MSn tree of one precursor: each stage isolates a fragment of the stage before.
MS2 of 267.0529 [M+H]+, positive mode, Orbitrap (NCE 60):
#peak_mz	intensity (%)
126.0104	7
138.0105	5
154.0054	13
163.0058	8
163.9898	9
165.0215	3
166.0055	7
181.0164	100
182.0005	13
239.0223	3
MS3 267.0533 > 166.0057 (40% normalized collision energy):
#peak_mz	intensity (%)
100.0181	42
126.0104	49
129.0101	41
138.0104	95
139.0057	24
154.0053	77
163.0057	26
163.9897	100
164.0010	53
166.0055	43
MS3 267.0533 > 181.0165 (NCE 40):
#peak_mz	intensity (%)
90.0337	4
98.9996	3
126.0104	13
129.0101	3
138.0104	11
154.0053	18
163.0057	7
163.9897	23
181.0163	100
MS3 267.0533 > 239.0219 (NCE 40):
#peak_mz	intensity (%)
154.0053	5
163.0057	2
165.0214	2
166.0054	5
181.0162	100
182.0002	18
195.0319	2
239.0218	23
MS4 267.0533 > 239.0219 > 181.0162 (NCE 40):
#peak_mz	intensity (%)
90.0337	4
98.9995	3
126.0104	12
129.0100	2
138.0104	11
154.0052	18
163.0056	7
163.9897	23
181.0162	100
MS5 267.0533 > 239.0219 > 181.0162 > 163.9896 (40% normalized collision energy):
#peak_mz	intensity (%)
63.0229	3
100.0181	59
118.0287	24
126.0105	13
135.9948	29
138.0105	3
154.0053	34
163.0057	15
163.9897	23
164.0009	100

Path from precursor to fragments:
C12H12ClN2O3+ -(C4H6O2)-> C8H6ClN2O+
C12H12ClN2O3+ -(C2H4)-> C10H8ClN2O3+ -(C2H2O2)-> C8H6ClN2O+ -(H3N)-> C8H3ClNO+
What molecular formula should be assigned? C12H11ClN2O3
Structure, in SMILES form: c1cc(Cl)cc2ncn(CC(=O)OCC)c(=O)c12
